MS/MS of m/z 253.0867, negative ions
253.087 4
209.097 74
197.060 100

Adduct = [M-H]-
Neutral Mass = 254.0943
Candidate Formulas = C16H14O3 (-1.3 ppm), C8H18N2O5S (+1.3 ppm), C8H16ClFN4O2 (-2.4 ppm), C10H15N4O2P (+2.8 ppm), C9H20ClN2O2P (-4.4 ppm); 14 CHNOPSFCl formulas within 5 ppm
Formula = C16H14O3
Smiles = CC(C(=O)O)c1cccc(C(=O)c2ccccc2)c1
Instrument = Orbitrap ID-X
Collision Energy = NCE 20%
